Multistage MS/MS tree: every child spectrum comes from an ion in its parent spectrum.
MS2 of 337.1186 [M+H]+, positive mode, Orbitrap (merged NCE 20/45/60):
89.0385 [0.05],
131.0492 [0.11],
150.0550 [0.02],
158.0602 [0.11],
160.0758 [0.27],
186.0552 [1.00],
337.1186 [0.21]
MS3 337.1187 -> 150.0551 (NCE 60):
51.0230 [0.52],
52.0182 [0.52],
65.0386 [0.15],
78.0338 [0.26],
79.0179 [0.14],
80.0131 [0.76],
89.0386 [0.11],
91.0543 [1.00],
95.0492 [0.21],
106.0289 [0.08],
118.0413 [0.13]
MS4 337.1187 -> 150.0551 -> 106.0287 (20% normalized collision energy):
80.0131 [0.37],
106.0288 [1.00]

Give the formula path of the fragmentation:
C19H17N2O4+ -(C11H9NO2)-> C8H8NO2+ -(C2H4O)-> C6H4NO+
formula	C19H16N2O4
name	CeMMEC1
smiles	Cn1cc(C(=O)Nc2ccc3c(c2)OCCO3)c2ccccc2c1=O
